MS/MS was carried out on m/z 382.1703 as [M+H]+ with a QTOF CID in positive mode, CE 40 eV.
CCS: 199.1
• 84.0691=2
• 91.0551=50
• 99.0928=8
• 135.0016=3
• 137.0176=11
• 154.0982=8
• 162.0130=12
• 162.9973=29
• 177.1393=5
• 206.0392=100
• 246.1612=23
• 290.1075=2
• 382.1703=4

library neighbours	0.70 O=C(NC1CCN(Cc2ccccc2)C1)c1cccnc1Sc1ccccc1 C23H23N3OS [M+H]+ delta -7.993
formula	C20H23N5OS
precursor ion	C20H24N5OS+
fragments	206.0392 C9H8N3OS+, 162.9973 C7H3N2OS+, 91.0551 C7H7+
name	N-[2-(4-benzylpiperazin-1-yl)ethyl]-[1,3]thiazolo[5,4-b]pyridine-2-carboxamide
smiles	O=C(NCCN1CCN(Cc2ccccc2)CC1)c1nc2cccnc2s1
